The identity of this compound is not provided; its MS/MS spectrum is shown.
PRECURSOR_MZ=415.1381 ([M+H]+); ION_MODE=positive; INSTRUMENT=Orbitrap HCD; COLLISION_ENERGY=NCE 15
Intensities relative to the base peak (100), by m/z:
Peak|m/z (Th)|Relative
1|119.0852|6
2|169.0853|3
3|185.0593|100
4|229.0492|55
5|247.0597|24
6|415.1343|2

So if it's [M+H]+, the molecule itself is 415.1381 - 1.0073 = 414.1308 Da.
Within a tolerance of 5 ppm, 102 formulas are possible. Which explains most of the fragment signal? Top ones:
C16H23FN6O2S2 +0.1 ppm, 98%
C16H23N4O7P +0.9 ppm, 100%
C20H24F2O5S -1.0 ppm, 100%
C11H26F3N4O5PS -1.3 ppm, 97%
C22H22O8 -1.6 ppm, 100%
Rather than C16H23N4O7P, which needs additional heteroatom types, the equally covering C22H22O8 is selected (-1.6 ppm, RDBE 12).
Product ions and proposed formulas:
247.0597 C13H11O5+, loss of C9H12O3
229.0492 C13H9O4+, loss of C9H14O4
185.0593 C12H9O2+, loss of C10H14O6
169.0853 C9H13O3+, loss of C13H10O5
Substructure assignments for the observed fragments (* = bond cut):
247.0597 *C1c2cc3c(cc2C(O)C2COC(=O)C12)OCO3
229.0492 *C1c2cc3c(cc2C(*)C2C(=O)OCC12)OCO3
169.0853 *c1cc(OC)c(OC)c(OC)c1
Annotated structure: (-)-epipodophyllotoxin (C22H22O8), COc1cc(C2c3cc4c(cc3C(O)C3COC(=O)C23)OCO4)cc(OC)c1OC
Biosynthetic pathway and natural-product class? Shikimates and Phenylpropanoids / Lignans
